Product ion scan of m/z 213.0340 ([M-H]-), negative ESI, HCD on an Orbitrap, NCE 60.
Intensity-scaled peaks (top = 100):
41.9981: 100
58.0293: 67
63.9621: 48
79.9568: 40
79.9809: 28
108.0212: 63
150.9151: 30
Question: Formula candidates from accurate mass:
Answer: C8H10N2O3S (+0.3 ppm), C6H4F2N6O (-0.9 ppm), C6H12F2N2S2 (+1.3 ppm), C6H12FO5P (+3.0 ppm), C8H8ClFN4 (-4.1 ppm); 10 CHNOPSFCl formulas within 5 ppm
Question: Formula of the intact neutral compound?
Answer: C8H10N2O3S
Question: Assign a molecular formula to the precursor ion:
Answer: C8H9N2O3S-
Question: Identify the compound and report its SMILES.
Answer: CC(=O)NS(=O)(=O)c1ccc(N)cc1
Question: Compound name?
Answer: sulfacetamide
